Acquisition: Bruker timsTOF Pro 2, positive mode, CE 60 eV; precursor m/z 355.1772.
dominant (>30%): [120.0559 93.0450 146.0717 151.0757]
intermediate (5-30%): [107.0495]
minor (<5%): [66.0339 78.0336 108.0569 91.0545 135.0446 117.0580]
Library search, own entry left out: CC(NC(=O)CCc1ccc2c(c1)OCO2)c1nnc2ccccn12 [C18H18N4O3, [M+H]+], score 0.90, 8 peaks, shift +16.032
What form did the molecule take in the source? [M+H]+
Formula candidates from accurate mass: C11H24ClFN8O2 (+1.3 ppm), C19H22N4O3 (+2.1 ppm), C19H30O2S2 (+3.4 ppm), C14H31ClN4S2 (+5.8 ppm); 51 CHNOPSFCl formulas within 10 ppm
Top-ranked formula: C19H22N4O3
Formula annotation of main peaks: 151.0757 C9H11O2+; 146.0717 C8H8N3+; 120.0559 C6H6N3+; 107.0495 C7H7O+; 78.0336 C5H4N+; 66.0339 C4H4N+
What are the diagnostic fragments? 107.0495 = hydroxybenzyl, 91.0545 = benzyl/tropylium
Connectivity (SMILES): c1(OC)cc(CCC(=O)NC(C)c2nnc3ccccn23)ccc1OC
